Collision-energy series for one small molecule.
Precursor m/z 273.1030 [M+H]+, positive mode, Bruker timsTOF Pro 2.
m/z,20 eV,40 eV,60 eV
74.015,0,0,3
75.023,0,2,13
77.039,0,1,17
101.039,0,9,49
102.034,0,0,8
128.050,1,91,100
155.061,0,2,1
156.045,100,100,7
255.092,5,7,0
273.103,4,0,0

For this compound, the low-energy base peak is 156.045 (C10H6NO+) and the high-energy base peak is 128.050 (C9H6N+).
- MolecularFormula: C18H12N2O
- Identify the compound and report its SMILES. C#Cc1cccc(NC(=O)c2cccc3cccnc23)c1
